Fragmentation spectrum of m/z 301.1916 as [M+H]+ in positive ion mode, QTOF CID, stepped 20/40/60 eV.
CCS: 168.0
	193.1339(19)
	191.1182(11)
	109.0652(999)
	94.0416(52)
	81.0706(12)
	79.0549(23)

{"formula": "C18H24N2O2", "rdbe": "8", "smiles": "CCc1ccc(CNc2ccccc2N2CCC(O)CC2)o1"}
